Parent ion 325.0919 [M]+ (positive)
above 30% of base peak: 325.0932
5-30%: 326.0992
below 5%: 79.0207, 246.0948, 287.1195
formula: C14H19N3O2S2
smiles: Cc1nn(CCNS(=O)(=O)C2CC2)c(C)c1-c1cccs1
instrument: Orbitrap ID-X
collision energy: merged NCE 20/60
